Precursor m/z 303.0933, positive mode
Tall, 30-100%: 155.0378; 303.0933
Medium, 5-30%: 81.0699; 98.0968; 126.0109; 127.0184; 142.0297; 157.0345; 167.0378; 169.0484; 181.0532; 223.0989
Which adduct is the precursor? [M+H]+
Formulas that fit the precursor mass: C13H19ClN2O2S (+1.5 ppm), C11H10N8O3 (-5.2 ppm), C10H19FO7S (+8.2 ppm), C15H17ClF2O2 (-8.2 ppm); 55 CHNOPSFCl formulas within 10 ppm
Give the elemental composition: C13H19ClN2O2S
Structure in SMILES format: Cc1ccnc(N2CCC(CS(C)(=O)=O)CC2)c1Cl
Which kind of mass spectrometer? Bruker timsTOF Pro 2
Energy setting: stepped 20/40/60 eV
CCS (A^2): 162.1
